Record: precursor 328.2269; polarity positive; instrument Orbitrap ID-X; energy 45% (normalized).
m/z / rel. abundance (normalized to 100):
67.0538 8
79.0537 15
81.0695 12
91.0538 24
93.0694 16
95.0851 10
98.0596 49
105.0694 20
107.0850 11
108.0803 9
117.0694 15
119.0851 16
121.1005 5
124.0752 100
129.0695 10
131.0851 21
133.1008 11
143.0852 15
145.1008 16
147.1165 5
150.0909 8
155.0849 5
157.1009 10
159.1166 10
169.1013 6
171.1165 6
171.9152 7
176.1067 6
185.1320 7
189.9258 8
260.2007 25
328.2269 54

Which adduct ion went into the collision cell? [M+H]+. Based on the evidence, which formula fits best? C21H29NO2. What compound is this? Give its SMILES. C1CC2C(CCC3(CC)C2CCC3(O)C#C)C2CCC(=NO)C=C12. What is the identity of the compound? Norelgestromin.
